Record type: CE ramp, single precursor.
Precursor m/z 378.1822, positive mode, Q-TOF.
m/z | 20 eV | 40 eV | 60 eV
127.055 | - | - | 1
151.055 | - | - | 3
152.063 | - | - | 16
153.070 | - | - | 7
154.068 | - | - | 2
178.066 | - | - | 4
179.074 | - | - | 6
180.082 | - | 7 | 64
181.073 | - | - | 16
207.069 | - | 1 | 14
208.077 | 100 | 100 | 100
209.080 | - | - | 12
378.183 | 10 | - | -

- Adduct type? [M+H]+
- Peak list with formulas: 208.077 C14H10NO+; 207.069 C14H9NO+; 180.082 C13H10N+
- What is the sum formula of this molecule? C22H23N3O3
- Deduced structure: c1ccc2oc(C(NC(=O)CCCNC(=O)C3CC3)c3cccnc3)cc2c1
